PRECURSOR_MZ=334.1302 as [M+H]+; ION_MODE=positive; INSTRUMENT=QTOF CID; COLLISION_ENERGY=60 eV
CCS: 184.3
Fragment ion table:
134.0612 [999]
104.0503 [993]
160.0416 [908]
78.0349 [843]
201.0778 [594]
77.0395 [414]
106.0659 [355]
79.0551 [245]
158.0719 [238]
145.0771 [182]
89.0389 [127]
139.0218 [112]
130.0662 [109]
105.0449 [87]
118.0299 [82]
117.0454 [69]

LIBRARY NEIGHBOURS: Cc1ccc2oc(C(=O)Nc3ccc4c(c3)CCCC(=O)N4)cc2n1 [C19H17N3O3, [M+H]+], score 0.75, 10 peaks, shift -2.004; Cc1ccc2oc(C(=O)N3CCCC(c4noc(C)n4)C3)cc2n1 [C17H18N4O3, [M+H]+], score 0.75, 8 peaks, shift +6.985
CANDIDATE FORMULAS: C18H15N5O2 (+1.0 ppm), C10H16F5N5O2 (+1.5 ppm), C17H20ClN3O2 (-4.4 ppm); 57 CHNOPSFCl formulas within 10 ppm
FORMULA: C18H15N5O2
FRAGMENTS: 201.0778 C10H9N4O+, 160.0416 C9H6NO2+, 158.0719 C9H8N3+, 134.0612 C8H8NO+, 118.0299 C7H4NO+, 106.0659 C7H8N+, 104.0503 C7H6N+, 78.0349 C5H4N+
RDBE: 14
SMILES: Cc1ccc2oc(C(=O)Nc3cc(C)nn3-c3ccccn3)cc2n1
